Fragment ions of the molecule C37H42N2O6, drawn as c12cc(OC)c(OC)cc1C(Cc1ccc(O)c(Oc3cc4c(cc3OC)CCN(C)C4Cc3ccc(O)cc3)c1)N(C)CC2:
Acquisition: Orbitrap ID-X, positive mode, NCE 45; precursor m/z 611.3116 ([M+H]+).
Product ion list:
Abundant: [206.1180 [C12H16NO2+]]
Less abundant: [107.0490 [C7H7O+]	176.1072 [C11H14NO+]	189.0913 [C12H13O2+]	252.1151 [C17H16O2+]]
Low abundance: [121.0647 [C8H9O+]	151.0753 [C9H11O2+]	165.0912 [C10H13O2+]	174.0915 [C11H12NO+]	175.0995 [C11H13NO+]	192.1021 [C11H14NO2+]	240.1150 [C16H16O2+]]
